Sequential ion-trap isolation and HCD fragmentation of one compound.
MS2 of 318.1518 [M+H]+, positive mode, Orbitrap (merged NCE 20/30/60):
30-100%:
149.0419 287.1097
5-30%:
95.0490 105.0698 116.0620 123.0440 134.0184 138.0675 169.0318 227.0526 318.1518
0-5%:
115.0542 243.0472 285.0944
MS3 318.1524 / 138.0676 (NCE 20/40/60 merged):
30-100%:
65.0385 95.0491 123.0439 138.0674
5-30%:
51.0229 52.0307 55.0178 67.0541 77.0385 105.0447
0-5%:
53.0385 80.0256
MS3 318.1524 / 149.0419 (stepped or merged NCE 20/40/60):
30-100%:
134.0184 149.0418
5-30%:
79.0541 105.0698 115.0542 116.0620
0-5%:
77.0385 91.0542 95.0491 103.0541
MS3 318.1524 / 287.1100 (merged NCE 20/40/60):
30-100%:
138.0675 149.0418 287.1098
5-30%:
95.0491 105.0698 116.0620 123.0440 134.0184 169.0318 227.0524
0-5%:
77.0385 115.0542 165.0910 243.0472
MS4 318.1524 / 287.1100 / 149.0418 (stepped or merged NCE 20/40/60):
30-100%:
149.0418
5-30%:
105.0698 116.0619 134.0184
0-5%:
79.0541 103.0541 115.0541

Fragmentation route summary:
C18H24NO2S+, minus C10H14NS gives C8H10O2+
C18H24NO2S+, minus C9H15NO2 gives C9H9S+
C18H24NO2S+, minus CH5N gives C17H19O2S+, minus C8H10O2 gives C9H9S+
FORMULA	C18H23NO2S
SMILES	CNC(C)Cc1ccccc1Sc1ccc(OC)c(OC)c1
NAME	N-(2-{2-[(3,4-dimethoxyphenyl)sulfanyl]phenyl}-1-methylethyl)-N-methylamine
